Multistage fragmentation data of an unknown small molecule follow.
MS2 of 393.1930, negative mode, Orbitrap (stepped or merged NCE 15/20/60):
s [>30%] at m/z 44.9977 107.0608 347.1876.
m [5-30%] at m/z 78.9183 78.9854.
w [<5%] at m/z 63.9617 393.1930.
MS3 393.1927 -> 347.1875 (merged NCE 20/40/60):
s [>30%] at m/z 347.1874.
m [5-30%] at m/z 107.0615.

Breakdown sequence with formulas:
C22H25N4O3- -(CH2O2)-> C21H23N4O-
{"adduct": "[M+HCOO]-", "formula": "C21H24N4O", "smiles": "C1(C(=O)N2CCC(C#N)(c3ccccc3)CC2)CCc2nc(C)[nH]c2C1"}
